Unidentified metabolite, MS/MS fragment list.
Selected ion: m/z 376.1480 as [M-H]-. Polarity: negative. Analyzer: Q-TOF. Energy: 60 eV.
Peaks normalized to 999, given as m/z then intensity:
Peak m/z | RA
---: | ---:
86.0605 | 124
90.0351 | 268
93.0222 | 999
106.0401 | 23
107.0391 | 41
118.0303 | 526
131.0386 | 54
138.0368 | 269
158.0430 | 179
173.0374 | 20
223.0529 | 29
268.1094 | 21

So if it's [M-H]-, the molecule itself is 376.1480 + 1.0073 = 377.1553 Da.
10 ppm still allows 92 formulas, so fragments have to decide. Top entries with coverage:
C19H21F2N3O3 +0.5 ppm, 100%
C15H20FN9S +1.7 ppm, 100%
C14H19N9O4 -1.9 ppm, 100%
C22H20FN3O2 +3.5 ppm, 100%
Tie-break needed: C19H21F2N3O3 = C14H19N9O4 on fragment coverage. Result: C19H21F2N3O3 (+0.5 ppm, RDBE 10).
Fragments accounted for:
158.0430 C7H6F2NO-, loss of C12H14N2O2
118.0303 C7H4NO-, loss of C12H16F2N2O2
93.0222 C5H3NO-, loss of C14H17F2N2O2
90.0351 C6H4N-, loss of C13H16F2N2O3
86.0605 C4H8NO-, loss of C15H12F2N2O2
Candidate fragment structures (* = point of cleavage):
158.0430 *c1ccnc(OCC(F)F)c1
118.0303 *C(=O)Nc1ccccc1*
93.0222 *Oc1cc(*)ccn1
90.0351 *Nc1ccccc1*
Pretty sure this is 2-(2,2-difluoroethoxy)-N-{2-[(N-ethylacetamido)methyl]phenyl}pyridine-4-carboxamide, C19H21F2N3O3, SMILES c1cnc(OCC(F)F)cc1C(=O)Nc1ccccc1CN(CC)C(C)=O.
